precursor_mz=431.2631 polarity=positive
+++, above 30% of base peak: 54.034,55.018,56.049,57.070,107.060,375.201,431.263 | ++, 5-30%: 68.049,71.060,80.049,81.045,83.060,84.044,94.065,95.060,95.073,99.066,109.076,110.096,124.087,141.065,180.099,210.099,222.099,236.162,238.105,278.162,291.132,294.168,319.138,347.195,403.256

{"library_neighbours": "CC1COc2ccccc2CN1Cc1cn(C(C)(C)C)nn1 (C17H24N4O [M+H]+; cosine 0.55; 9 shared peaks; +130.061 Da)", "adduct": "[M+H]+", "neutral_mass": "430.2553", "candidate_formulas": "C22H37F2N2O2P (-0.6 ppm), C19H30N10O2 (+1.2 ppm), C19H38F3N2O3P (-3.2 ppm); 39 CHNOPSFCl formulas within 5 ppm", "formula": "C19H30N10O2", "precursor_ion": "C19H31N10O2+", "fragments": "375.201 C15H23N10O2+; 319.138 C11H15N10O2+; 238.105 C8H12N7O2+; 236.162 C10H18N7+; 107.060 C6H7N2+; 95.060 C5H7N2+; 81.045 C4H5N2+; 57.070 C4H9+", "name": "BTTAA", "smiles": "CC(C)(C)n1cc(CN(Cc2cn(CC(=O)O)nn2)Cc2cn(C(C)(C)C)nn2)nn1", "instrument": "Orbitrap ID-X", "collision_energy": "NCE 20/30/60 merged"}
